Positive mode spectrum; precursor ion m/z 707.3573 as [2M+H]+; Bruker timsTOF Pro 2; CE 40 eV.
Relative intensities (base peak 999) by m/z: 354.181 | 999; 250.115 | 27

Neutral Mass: 353.1739
Formula: C20H23N3O3
Rdbe: 11
